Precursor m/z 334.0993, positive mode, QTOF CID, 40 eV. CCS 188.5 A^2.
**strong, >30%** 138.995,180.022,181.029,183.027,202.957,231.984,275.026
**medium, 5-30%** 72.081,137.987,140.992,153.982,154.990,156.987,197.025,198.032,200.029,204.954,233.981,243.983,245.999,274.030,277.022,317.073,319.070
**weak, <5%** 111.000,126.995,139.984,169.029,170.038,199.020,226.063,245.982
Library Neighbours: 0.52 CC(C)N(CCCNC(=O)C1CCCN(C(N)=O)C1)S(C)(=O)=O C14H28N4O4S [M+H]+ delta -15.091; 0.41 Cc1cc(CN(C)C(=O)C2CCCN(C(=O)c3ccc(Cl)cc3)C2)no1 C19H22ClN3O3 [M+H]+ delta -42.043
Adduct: [M+H]+
Formula: C13H20ClN3O3S
Fragments: 275.026 C10H12ClN2O3S+; 231.984 C8H7ClNO3S+; 202.957 C7H4ClO3S+; 180.022 C9H7ClNO+; 138.995 C7H4ClO+
Groups: amide, primary amine, sulfonamide, benzene ring, aryl chloride
Smiles: CC(C)N(C)S(=O)(=O)c1ccc(Cl)c(C(=O)NCCN)c1
